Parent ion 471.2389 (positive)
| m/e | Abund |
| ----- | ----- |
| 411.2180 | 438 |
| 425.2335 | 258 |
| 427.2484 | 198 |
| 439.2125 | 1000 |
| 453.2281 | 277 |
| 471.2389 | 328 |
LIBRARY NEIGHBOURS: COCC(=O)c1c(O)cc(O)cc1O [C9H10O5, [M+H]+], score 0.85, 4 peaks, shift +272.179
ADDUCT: [M+H]+
CANDIDATE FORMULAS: C19H40FN4O2PS2 (+0.4 ppm), C19H36ClFN4O6 (+1.9 ppm), C27H34O7 (+2.5 ppm), C19H39ClN4O5S (-2.9 ppm); 83 CHNOPSFCl formulas within 5 ppm
FORMULA: C27H34O7
FRAGMENTS: 453.2281 C27H33O6+; 439.2125 C26H31O6+; 411.2180 C25H31O5+
CLASS: Lipids and lipid-like molecules > Prenol lipids > Triterpenoids
NAME: Methyl angolensate
SMILES: C=C1C2CCC3(C)C(c4ccoc4)OC(=O)CC13OC1CC(=O)C(C)(C)C(CC(=O)OC)C12C
REPORTED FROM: Swietenia mahagoni, Khaya senegalensis, Entandrophragma angolense, Xylocarpus granatum and 5 more
INSTRUMENT: Orbitrap ID-X
COLLISION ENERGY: NCE 15
